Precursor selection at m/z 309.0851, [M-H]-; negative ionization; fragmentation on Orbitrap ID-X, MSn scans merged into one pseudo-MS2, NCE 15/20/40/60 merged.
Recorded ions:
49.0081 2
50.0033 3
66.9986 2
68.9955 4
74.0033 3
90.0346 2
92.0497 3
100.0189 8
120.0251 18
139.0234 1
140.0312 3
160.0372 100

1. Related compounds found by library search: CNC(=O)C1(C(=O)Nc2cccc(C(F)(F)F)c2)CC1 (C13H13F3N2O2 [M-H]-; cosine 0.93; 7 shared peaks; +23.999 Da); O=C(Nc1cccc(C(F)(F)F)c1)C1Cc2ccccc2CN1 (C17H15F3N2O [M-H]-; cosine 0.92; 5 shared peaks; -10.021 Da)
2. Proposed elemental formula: C15H13F3N2O2
3. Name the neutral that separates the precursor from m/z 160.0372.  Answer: C8H7NO2
4. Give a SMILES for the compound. O=C(Nc1cccc(C(F)(F)F)c1)OCCc1ccccn1
